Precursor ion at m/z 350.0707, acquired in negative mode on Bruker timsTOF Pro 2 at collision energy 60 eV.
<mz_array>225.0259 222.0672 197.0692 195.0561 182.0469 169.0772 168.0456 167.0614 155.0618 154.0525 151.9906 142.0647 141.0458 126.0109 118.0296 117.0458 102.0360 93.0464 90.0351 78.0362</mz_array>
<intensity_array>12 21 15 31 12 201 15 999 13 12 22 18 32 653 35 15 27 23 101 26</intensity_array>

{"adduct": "[M-H]-", "formula": "C19H14ClN3O2", "smiles": "O=C(Nc1ccccc1C(=O)Nc1cccc(Cl)c1)c1ccccn1", "name": "N-{2-[(3-chlorophenyl)carbamoyl]phenyl}pyridine-2-carboxamide"}
